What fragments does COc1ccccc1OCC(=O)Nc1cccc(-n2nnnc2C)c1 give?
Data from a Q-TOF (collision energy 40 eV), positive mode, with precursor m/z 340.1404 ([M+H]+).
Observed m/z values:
strong (>30%): 122.037 145.076 147.079 160.087 188.082
medium (5-30%): 77.039 92.050 104.050 105.056 119.061 120.068 121.029 132.068 133.053 133.076 146.075
Ion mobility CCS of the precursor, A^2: 188.7
